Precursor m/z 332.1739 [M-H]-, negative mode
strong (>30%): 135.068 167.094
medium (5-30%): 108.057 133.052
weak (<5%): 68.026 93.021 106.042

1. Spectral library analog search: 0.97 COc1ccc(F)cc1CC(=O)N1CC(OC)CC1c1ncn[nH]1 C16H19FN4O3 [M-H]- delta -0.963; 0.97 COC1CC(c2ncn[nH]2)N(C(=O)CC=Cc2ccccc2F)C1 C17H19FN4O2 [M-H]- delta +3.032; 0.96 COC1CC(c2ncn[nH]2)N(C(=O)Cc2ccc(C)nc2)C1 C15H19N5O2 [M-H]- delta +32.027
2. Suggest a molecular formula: C16H23N5O3
3. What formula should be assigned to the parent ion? C16H22N5O3-
4. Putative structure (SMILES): CCc1noc(CC)c1CC(=O)N1CC(OC)CC1c1ncn[nH]1
5. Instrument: Bruker timsTOF Pro 2
6. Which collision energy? 40 eV
7. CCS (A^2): 180.5
